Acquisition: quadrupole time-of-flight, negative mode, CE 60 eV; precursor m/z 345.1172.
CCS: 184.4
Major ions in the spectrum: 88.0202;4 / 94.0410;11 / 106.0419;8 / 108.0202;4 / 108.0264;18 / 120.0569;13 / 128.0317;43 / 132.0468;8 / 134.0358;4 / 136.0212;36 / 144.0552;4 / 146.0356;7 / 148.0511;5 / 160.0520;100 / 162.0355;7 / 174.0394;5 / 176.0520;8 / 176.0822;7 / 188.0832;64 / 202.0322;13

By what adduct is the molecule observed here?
[M-H]-
Empirical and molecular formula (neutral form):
C17H16F2N4O2
Name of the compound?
1-(2,4-difluorophenyl)-4-{2H,4H,5H,6H,7H-pyrazolo[4,3-b]pyridine-4-carbonyl}pyrrolidin-2-one
Output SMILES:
O=C1CC(C(=O)N2CCCc3n[nH]cc32)CN1c1ccc(F)cc1F
